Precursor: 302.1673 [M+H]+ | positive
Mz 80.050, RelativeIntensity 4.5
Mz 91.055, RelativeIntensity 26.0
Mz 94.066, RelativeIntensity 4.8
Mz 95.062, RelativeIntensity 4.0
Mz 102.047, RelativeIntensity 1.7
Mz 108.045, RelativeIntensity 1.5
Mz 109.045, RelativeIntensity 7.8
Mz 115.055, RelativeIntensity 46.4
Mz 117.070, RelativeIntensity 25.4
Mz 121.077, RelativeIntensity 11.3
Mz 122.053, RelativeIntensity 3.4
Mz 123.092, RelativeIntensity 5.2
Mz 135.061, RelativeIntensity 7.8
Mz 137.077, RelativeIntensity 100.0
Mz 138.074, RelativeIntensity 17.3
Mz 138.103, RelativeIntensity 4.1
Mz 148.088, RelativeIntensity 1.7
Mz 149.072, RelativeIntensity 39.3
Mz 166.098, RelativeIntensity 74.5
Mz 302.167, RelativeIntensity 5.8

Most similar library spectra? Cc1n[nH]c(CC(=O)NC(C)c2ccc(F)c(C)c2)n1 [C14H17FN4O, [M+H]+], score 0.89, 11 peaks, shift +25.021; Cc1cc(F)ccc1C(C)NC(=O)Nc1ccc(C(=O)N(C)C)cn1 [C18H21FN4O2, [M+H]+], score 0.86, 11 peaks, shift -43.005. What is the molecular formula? C17H20FN3O. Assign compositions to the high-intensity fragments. 166.098 C8H12N3O+, 149.072 C8H9N2O+, 137.077 C9H10F+. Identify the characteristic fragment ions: 109.045 = fluorobenzyl. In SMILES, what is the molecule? Cc1ccc(C(C)NC(=O)c2cn(C)nc2C2CC2)cc1F. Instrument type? Bruker timsTOF Pro 2. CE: stepped 20/40/60 eV. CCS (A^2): 172.2.
